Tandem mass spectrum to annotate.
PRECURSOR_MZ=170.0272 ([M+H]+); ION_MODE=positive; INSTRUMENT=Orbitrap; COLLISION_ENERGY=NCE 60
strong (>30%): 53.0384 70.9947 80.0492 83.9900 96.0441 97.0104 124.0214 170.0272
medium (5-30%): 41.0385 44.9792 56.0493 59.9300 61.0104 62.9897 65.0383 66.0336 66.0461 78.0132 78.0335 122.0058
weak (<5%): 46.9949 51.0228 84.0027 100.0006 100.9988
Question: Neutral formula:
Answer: C7H7NO2S
Question: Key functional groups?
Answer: carboxylic acid, thiazole
Question: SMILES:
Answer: O=C(O)c1nc2c(s1)CCC2
